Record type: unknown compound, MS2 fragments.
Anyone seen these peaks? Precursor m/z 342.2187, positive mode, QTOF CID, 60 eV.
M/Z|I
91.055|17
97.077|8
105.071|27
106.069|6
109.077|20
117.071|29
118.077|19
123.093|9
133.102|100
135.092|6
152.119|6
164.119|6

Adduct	[M+H]+
Formula	C20H27N3O2
Smiles	Cc1nn(C)cc1C1OCCC1NC(=O)Cc1cccc(C(C)C)c1
